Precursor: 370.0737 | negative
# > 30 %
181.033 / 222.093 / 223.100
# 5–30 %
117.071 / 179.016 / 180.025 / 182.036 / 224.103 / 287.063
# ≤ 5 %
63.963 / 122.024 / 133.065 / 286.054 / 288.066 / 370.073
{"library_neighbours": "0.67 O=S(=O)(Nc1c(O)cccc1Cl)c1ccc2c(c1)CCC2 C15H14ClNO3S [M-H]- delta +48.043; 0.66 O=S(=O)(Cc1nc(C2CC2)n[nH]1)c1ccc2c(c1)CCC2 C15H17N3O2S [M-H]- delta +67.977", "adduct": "[M-H]-", "formula": "C17H16F3NO3S", "smiles": "O=S(=O)(Nc1ccccc1OCC(F)(F)F)c1ccc2c(c1)CCC2", "instrument": "Bruker timsTOF Pro 2", "collision_energy": "40 eV", "ccs": "180.1"}
